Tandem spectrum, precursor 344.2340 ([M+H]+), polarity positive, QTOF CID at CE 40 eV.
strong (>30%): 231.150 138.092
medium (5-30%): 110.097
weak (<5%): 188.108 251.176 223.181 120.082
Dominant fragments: 251.176 C14H23N2O2+; 231.150 C14H19N2O+; 188.108 C12H14NO+; 138.092 C8H12NO+; 110.097 C7H12N+. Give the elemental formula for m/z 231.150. C14H19N2O+. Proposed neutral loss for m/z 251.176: C6H7N. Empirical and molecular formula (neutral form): C20H29N3O2. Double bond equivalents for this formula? 8. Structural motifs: amide; tertiary amine; benzene ring; piperidine. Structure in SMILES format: CC(C(=O)NC1CCCC1)N1CCC(C(=O)Nc2ccccc2)CC1.
